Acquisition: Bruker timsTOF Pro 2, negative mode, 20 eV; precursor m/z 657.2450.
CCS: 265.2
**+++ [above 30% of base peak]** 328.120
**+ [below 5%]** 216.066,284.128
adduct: [2M-H]-
formula: C18H19NO5
fragments: 328.120 C18H18NO5-, 216.066 C12H10NO3-
groups: carboxylic acid; amide; benzene ring; furan
smiles: O=C(NCc1ccc(C(=O)O)o1)c1cccc(OC2CCCC2)c1
